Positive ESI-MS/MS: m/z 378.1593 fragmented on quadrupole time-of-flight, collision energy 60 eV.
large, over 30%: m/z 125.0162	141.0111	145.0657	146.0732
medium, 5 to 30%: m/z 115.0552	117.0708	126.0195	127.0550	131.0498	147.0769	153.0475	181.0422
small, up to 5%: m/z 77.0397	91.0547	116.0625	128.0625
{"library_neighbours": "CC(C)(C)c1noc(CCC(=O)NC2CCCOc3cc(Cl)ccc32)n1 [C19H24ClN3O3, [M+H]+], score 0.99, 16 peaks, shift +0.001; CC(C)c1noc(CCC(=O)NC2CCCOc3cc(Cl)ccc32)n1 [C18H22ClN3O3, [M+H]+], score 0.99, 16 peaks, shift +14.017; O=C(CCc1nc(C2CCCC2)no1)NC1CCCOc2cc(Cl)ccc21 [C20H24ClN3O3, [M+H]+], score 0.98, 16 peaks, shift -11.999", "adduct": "[M+H]+", "formula": "C19H24ClN3O3", "diagnostic_ions": "125.0162 = chlorobenzyl; 91.0547 = benzyl/tropylium", "groups": "amide, benzene ring, aryl chloride", "name": "N-(8-chloro-2,3,4,5-tetrahydro-1-benzoxepin-5-yl)-4-(3-propyl-1,2,4-oxadiazol-5-yl)butanamide", "smiles": "CCCc1noc(CCCC(=O)NC2CCCOc3cc(Cl)ccc32)n1"}
